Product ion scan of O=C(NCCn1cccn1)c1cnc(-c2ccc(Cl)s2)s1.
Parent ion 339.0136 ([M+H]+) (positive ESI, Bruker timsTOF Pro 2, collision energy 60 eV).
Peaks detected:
# TALL, 30-100%
199.940 [C7H3ClNS2+]
# MEDIUM, 5-30%
142.959 155.967 164.971 [C7H3NS2+] 172.928 227.934 [C8H3ClNOS2+]
Ion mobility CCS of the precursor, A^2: 177.9
